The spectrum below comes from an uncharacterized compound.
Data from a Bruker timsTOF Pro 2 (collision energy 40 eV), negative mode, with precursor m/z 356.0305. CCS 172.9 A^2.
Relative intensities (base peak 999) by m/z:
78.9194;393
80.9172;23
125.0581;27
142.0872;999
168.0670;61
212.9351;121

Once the [M-H]- adduct is accounted for, M = 356.0305 + 1.0073 = 357.0378 Da.
Elemental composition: C15H17BrFNO3, +0.5 ppm, RDBE 7.
Annotated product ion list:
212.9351 C8H3BrFO-, loss of C7H13NO2
168.0670 C8H10NO3-, loss of C7H6BrF
142.0872 C7H12NO2-, loss of C8H4BrFO
78.9194 Br-, loss of C15H16FNO3; bromide
Assign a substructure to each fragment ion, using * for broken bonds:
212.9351 *C(=O)Cc1ccc(F)c(Br)c1
168.0670 *C(=O)NC1CCC(C(=O)O)CC1
142.0872 *NC1CCC(C(=O)O)CC1
Best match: O=C(Cc1ccc(F)c(Br)c1)NC1CCC(C(=O)O)CC1 [C15H17BrFNO3]
